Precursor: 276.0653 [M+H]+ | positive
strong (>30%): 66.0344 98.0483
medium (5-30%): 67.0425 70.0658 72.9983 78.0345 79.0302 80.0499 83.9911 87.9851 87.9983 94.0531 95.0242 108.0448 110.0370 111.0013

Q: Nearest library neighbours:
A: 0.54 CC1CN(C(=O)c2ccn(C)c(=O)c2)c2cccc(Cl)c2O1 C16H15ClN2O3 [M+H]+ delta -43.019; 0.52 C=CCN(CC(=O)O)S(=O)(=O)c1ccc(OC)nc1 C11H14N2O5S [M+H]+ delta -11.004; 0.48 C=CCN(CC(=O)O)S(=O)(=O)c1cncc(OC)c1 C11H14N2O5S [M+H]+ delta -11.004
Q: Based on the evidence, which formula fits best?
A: C9H13N3O5S
Q: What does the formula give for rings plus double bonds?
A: 5
Q: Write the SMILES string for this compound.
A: C=CCN(CC(=O)O)S(=O)(=O)c1c(N)noc1C
Q: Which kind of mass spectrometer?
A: Bruker timsTOF Pro 2
Q: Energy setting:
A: 60 eV
Q: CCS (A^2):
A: 154.7
